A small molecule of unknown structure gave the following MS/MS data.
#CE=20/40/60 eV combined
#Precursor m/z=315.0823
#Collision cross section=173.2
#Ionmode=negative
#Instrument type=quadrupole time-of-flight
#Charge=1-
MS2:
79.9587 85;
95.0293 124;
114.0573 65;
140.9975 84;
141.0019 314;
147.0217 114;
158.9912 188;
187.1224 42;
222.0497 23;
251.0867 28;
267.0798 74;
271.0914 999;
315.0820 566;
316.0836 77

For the [M-H]- case the neutral comes to 315.0823 + 1.0073 = 316.0896 Da.
Elemental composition C13H17FN2O4S (+0.9 ppm, RDBE 6), picked from 66 formulas within 10 ppm.
Going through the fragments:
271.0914 C12H16FN2O2S-, loss of carbon dioxide (CO2)
267.0798 C12H15N2O3S-, loss of CHFO
141.0019 C6H5O2S-, loss of C7H11FN2O2
114.0573 C5H8NO2-, loss of C8H8FNO2S
79.9587 O3S-, loss of C13H16FN2O
Solution: 2-[4-(2-fluorobenzenesulfonyl)piperazin-1-yl]propanoic acid (C13H17FN2O4S), SMILES N1(S(=O)(=O)c2ccccc2F)CCN(C(C)C(=O)O)CC1.
Because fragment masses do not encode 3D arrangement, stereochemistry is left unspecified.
